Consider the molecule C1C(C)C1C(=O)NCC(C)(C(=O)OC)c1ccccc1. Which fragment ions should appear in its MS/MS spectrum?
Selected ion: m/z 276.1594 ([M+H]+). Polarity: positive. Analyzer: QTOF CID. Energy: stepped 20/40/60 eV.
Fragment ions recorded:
> 30 %: 83.050 [C5H7O+],134.097 [C9H12N+],194.119 [C11H16NO2+],216.139 [C14H18NO+]
5–30 %: 115.055 [C9H7+],117.071 [C9H9+],121.065 [C8H9O+],244.134 [C15H18NO2+]
≤ 5 %: 91.055,105.071 [C8H9+],276.160 [C16H22NO3+]
